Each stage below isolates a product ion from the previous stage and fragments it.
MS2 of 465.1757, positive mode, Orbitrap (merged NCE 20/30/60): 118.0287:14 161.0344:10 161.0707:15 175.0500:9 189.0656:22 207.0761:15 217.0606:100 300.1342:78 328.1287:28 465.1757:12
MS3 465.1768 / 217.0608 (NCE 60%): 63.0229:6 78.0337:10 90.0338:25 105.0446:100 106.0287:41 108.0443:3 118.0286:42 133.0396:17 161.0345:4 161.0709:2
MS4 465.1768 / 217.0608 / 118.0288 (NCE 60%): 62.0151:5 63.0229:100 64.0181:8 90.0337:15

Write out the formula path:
C24H25N4O6+, minus C13H16N2O3 gives C11H9N2O3+, minus C4H5NO2 gives C7H4NO+
Selected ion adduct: [M+H]+. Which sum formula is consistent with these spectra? C24H24N4O6. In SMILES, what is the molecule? c1cc(NC(=O)C2CCN(C(=O)c3ccc4c(=O)n(CC)c(=O)[nH]c4c3)CC2)cc2c1OCO2.
